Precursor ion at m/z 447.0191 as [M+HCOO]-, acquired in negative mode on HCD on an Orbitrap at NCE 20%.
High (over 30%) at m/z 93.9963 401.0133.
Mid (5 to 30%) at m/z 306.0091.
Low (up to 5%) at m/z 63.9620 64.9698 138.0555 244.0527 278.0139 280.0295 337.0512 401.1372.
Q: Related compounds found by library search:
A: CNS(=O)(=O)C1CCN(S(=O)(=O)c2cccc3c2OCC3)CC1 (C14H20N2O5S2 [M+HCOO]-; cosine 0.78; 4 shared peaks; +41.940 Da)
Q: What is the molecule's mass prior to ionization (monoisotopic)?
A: 402.0208
Q: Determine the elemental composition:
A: C16H16Cl2N2O4S
Q: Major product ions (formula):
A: 401.0133 C16H15Cl2N2O4S-, 306.0091 C15H10Cl2NO2-, 93.9963 CH4NO2S-
Q: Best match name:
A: 4-(5,7-dichloro-1,2,3,4-tetrahydroisoquinoline-2-carbonyl)-N,5-dimethylfuran-2-sulfonamide
Q: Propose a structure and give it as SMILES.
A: CNS(=O)(=O)c1cc(C(=O)N2CCc3c(Cl)cc(Cl)cc3C2)c(C)o1
